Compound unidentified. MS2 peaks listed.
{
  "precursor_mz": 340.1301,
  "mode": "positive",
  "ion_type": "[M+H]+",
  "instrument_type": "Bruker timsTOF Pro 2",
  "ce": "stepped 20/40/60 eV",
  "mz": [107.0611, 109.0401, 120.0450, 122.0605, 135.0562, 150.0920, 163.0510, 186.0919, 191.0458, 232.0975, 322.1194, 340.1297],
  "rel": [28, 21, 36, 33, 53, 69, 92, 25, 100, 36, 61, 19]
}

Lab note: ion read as [M+H]+, so M = 340.1301 - 1.0073 = 339.1228 Da.
How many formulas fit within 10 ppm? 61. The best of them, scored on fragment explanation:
C11H17N9O2S +0.7 ppm, 96%
C18H17N3O4 +2.7 ppm, 100%
C13H18ClN7O2 +5.2 ppm, 100%
C12H18N7O3P +5.7 ppm, 100%
Candidate C18H17N3O4 preferred (+2.7 ppm, RDBE 12); candidates such as C13H18ClN7O2 achieve the same coverage only with more heteroatom kinds.
Major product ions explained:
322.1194 C18H16N3O3+, loss of water (H2O)
191.0458 C9H7N2O3+, loss of C9H11NO
163.0510 C8H7N2O2+, loss of C10H11NO2
150.0920 C9H12NO+, loss of C9H6N2O3
135.0562 C7H7N2O+, loss of C11H11NO3
ID: C1CCc2cccc(O)c2N1C(=O)CCc1nc(-c2ccoc2)no1  FORMULA: C18H17N3O4
